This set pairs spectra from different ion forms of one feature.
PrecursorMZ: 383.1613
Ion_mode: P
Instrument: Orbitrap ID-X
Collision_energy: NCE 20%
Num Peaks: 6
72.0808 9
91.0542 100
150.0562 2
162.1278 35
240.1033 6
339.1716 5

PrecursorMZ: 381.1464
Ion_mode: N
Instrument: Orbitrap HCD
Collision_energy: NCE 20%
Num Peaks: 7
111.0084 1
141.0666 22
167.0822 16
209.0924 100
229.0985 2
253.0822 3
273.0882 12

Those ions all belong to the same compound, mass 382.1540 from 383.1613 as [M+H]+; 382.1537 from 381.1464 as [M-H]-.
FORMULA: C18H23FN2O6
FRAGMENTS: from the [M+H]+ precursor, 339.1716 C17H24FN2O4+; 162.1278 C11H16N+; 91.0542 C7H7+; 72.0808 C4H10N+
SMILES: CC(C)C(NC(=O)OCc1ccccc1)C(=O)NC(CC(=O)O)C(=O)CF
